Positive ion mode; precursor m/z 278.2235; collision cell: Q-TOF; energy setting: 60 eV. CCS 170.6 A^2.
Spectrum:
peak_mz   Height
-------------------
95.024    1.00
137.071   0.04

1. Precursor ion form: [M+H]+
2. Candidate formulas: C16H27N3O (+2.9 ppm), C14H32NO2P (-3.0 ppm), C15H32ClNO (-3.7 ppm), C9H24FN9 (+8.5 ppm), C13H31N3OS (-9.2 ppm); 6 CHNOPSFCl formulas within 10 ppm
3. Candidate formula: C16H27N3O
4. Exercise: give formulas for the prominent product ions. 137.071 C7H9N2O+; 95.024 C4H3N2O+
5. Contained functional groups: amide; pyrazole
6. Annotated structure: CC(C)C1CN(C(=O)c2ccn(C(C)C)n2)C1C(C)C
7. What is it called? 3-[2,3-bis(propan-2-yl)azetidine-1-carbonyl]-1-(propan-2-yl)-1H-pyrazole
